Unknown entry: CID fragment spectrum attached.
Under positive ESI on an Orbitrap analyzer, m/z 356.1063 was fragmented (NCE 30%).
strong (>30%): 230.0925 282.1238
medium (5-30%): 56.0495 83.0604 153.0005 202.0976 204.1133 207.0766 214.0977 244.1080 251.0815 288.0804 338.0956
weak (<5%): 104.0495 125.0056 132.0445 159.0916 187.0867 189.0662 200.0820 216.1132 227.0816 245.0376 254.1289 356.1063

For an [M+H]+ ion, the uncharged species has mass 356.1063 - 1.0073 = 355.0990 Da.
At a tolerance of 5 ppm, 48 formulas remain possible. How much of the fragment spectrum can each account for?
C18H17N3O3S -0.1 ppm, 100%
C9H19FN7O3PS -0.4 ppm, 100%
C10H19ClFN7O2S -0.9 ppm, 99%
C12H18N7O2PS +2.8 ppm, 98%
Parsimony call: C18H17N3O3S (-0.1 ppm, RDBE 12) beats C9H19FN7O3PS, which covers the fragments equally but needs more heteroatom kinds.
Key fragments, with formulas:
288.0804 C14H14N3O2S+, loss of C4H4O
282.1238 C16H16N3O2+, loss of C2H2OS
244.1080 C13H14N3O2+, loss of C5H4OS
230.0925 C12H12N3O2+, loss of C6H6OS
214.0977 C12H12N3O+, loss of C6H6O2S
204.1133 C11H14N3O+, loss of C7H4O2S
153.0005 C7H5O2S+, loss of C11H13N3O
Structural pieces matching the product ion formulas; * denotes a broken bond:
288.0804 *C1SCC(=O)N1c1c(C)n(C)n(-c2ccccc2)c1=O
282.1238 *C(c1ccco1)N(*)c1c(C)n(C)n(-c2ccccc2)c1=O
244.1080 *CC(=O)N(*)c1c(C)n(C)n(-c2ccccc2)c1=O
230.0925 *C(=O)N(*)c1c(C)n(C)n(-c2ccccc2)c1=O
Formula C18H17N3O3S - structure Cc1c(N2C(=O)CSC2c2ccco2)c(=O)n(-c2ccccc2)n1C.
